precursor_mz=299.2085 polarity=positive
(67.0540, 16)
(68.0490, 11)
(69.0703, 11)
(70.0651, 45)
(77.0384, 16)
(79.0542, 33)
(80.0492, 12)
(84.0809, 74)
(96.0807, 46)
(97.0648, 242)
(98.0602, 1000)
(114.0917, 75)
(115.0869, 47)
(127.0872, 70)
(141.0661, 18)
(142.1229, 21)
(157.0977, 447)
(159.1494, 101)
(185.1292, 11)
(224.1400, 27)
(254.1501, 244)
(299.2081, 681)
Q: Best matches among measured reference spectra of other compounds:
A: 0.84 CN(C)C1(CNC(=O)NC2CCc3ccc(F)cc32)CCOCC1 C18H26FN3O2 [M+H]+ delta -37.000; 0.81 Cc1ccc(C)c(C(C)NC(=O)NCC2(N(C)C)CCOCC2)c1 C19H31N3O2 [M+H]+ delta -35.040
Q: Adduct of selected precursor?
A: [M+H]+
Q: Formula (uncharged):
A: C14H26N4O3
Q: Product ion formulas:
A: 254.1501 C12H20N3O3+; 159.1494 C8H19N2O+; 157.0977 C7H13N2O2+; 127.0872 C6H11N2O+; 114.0917 C6H12NO+; 98.0602 C5H8NO+; 97.0648 C6H9O+; 84.0809 C5H10N+
Q: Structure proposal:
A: CN1CC(NC(=O)NCC2(N(C)C)CCOCC2)CC1=O
Q: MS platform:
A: Bruker timsTOF Pro 2
Q: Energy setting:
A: stepped 20/40/60 eV
Q: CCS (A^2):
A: 171.4
